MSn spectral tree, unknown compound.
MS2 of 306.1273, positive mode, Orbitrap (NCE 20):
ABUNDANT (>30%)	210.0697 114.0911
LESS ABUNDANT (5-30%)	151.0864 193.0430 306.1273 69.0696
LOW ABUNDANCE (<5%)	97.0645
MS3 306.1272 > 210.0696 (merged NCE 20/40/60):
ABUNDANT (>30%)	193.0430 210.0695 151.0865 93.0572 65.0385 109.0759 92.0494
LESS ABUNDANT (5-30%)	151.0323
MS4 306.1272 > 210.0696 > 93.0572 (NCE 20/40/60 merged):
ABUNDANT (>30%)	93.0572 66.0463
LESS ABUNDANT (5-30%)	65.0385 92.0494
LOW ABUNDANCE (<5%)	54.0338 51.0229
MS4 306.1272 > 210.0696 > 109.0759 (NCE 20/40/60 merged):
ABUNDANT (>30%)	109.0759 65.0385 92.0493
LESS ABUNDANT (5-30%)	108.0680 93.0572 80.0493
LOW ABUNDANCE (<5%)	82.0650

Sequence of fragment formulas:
C15H20N3O2S+ -(C6H8O)-> C9H12N3OS+ -(C3H5N2OS)-> C6H7N+
C15H20N3O2S+ -(C6H8O)-> C9H12N3OS+ -(C3H3NOS)-> C6H9N2+
1. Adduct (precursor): [M+H]+
2. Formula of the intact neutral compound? C15H19N3O2S
3. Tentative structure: CC(=O)Nc1ccc(NC(=S)NC(=O)C2CCCC2)cc1
4. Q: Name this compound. N-{[4-(acetylamino)phenyl]carbamothioyl}cyclopentanecarboxamide
